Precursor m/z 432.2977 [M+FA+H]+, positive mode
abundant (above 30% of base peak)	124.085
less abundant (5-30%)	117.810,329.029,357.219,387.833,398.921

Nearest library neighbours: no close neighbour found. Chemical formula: C22H35N5O. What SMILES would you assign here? C1CCCC12CCCCC2NC(=O)NC1CCN(c2cc(CC)ncn2)CC1. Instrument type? Bruker timsTOF Pro 2. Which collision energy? 40 eV. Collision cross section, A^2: 218.4.
